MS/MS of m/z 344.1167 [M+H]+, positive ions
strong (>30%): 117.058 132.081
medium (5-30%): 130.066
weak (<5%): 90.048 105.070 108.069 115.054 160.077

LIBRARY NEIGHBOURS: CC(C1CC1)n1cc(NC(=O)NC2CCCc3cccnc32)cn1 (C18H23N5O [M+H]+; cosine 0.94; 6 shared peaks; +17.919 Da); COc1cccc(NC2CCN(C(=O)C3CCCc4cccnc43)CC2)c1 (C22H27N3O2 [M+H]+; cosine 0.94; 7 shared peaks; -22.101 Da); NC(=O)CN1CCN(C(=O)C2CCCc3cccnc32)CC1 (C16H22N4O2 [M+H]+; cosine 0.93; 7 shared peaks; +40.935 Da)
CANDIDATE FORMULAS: C13H15F2N5O4 (+0.6 ppm), C18H18ClN3O2 (+1.9 ppm), C16H23ClNO3P (-2.9 ppm), C21H14FN3O (-7.8 ppm); 70 CHNOPSFCl formulas within 10 ppm
FORMULA: C18H18ClN3O2
GROUPS: amide; benzene ring; pyridine; aryl chloride
NAME: N-(2-chloro-4-acetamidophenyl)-5,6,7,8-tetrahydroquinoline-8-carboxamide
SMILES: CC(=O)Nc1ccc(NC(=O)C2CCCc3cccnc32)c(Cl)c1
INSTRUMENT: Bruker timsTOF Pro 2
COLLISION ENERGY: 60 eV
CCS: 185.6
